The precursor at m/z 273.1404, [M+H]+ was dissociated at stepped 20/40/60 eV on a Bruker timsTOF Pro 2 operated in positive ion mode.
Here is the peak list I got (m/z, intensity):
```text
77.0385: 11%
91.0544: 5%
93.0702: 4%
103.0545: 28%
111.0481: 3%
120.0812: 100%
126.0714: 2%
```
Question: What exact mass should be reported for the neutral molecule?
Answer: 272.1325
Question: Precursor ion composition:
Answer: C16H18FN2O+
Question: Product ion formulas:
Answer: 120.0812 C8H10N+, 103.0545 C8H7+, 93.0702 C7H9+, 91.0544 C7H7+, 77.0385 C6H5+
Question: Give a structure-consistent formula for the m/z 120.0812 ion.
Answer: C8H10N+
Question: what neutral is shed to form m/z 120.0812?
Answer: C8H8FNO
Question: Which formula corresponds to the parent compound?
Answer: C16H17FN2O
Question: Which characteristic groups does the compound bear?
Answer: amide, primary amine, benzene ring, aryl fluoride
Question: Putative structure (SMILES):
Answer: c1cc(F)ccc1N(C)C(=O)C(N)Cc1ccccc1
Question: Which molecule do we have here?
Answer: 2-amino-N-(4-fluorophenyl)-N-methyl-3-phenylpropanamide
